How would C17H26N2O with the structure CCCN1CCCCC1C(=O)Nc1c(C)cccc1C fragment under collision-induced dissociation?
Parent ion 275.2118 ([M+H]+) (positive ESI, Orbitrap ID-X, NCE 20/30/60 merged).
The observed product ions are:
Intense [over 30%]: 126.1273 [C8H16N+]
Moderate [5 to 30%]: 84.0806 [C5H10N+], 98.0963 [C6H12N+], 275.2116 [C17H27N2O+]
Faint [up to 5%]: 56.0494 [C3H6N+], 230.0728
